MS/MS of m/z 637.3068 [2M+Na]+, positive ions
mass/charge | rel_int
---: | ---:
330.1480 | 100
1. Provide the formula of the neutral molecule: C17H22FNO3
2. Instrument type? Bruker timsTOF Pro 2
3. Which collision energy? 20/40/60 eV combined
4. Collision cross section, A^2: 234.1
